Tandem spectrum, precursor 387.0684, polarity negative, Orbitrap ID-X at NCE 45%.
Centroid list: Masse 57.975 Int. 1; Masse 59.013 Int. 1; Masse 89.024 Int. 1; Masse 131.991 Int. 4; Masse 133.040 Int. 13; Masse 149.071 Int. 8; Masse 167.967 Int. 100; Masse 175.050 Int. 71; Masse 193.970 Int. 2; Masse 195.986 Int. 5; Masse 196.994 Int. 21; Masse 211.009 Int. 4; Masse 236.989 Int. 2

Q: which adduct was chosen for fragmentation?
[M-H]-
Determine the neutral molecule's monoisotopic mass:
388.0761
Main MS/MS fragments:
133.040 C7H5N2O-; 131.991 C7H2NS-
Fragment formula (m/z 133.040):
C7H5N2O-
Identify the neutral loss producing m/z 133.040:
C11H11ClN2OS
Q: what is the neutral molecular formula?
C18H17ClN4O2S
What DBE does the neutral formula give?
12
Which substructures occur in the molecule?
amide; aniline nitrogen; benzene ring; thiazole; aryl chloride
Annotated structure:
c12nc(N(C)CC(=O)Nc3ccc(NC(C)=O)cc3)sc1cccc2Cl
